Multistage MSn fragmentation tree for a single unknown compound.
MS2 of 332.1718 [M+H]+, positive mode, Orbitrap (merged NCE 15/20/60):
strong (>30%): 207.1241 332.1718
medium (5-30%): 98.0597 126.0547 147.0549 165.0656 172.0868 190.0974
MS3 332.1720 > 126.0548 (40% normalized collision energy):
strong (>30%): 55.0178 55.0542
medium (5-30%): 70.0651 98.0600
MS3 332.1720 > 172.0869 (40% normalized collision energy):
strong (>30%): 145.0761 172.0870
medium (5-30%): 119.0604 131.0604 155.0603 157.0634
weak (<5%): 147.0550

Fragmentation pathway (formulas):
C16H22N5O3+ -(C10H14N4O)-> C6H8NO2+
C16H22N5O3+ -(C6H12N2O3)-> C10H10N3+
1. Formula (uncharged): C16H21N5O3
2. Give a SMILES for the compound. NC(=O)c1cccnc1N1CCN(C(=O)C2CCNC(=O)C2)CC1
